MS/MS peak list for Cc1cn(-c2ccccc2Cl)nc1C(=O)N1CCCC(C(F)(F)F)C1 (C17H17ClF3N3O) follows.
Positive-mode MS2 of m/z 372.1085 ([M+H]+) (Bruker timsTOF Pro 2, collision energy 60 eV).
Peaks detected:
219.033 | 71 C11H8ClN2O+
184.064 | 5
176.014 | 3
164.027 | 5
162.011 | 6
157.053 | 4
155.061 | 100
151.019 | 5
150.011 | 2
139.009 | 4
138.011 | 26
130.065 | 3
129.056 | 5
128.051 | 6
111.000 | 23
